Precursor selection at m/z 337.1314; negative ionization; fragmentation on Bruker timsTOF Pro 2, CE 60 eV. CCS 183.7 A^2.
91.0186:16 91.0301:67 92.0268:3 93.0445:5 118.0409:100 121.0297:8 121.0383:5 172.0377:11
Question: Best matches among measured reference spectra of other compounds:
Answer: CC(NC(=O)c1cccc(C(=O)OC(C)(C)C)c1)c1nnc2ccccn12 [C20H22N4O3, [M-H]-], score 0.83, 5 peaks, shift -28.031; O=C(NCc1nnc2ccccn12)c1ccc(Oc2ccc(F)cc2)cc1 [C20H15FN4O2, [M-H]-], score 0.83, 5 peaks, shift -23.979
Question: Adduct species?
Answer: [M-H]-
Question: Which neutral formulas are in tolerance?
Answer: C11H18N10OS (+0.3 ppm), C18H18N4O3 (+2.3 ppm), C12H19N8O2P (+5.4 ppm), C13H27ClN4S2 (+6.2 ppm), C13H24F2N4S2 (-7.0 ppm); 52 CHNOPSFCl formulas within 10 ppm
Question: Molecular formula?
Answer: C18H18N4O3
Question: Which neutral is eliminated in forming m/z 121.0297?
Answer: C11H12N4O
Question: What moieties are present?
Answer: amide; benzene ring; pyridine
Question: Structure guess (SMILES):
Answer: CC(C)C(NC(=O)c1ccc2c(c1)OCO2)c1nnc2ccccn12
